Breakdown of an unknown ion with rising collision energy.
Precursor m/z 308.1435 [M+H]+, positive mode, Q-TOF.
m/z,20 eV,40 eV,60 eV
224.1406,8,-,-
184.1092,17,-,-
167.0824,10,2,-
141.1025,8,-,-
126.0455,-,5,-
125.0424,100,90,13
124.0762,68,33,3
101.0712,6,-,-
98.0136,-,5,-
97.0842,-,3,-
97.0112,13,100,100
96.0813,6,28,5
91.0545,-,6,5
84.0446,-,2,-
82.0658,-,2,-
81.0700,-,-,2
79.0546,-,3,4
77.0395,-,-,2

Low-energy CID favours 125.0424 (C7H9S+), whereas high-energy CID favours 97.0112 (C5H5S+).
Peak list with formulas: 184.1092 C8H14N3O2+, 125.0424 C7H9S+, 124.0762 C7H10NO+, 97.0112 C5H5S+, 96.0813 C6H10N+
What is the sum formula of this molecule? C15H21N3O2S
Predicted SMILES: CCC(NC(=O)NC1CC(=O)N(C2CC2)C1)c1cccs1
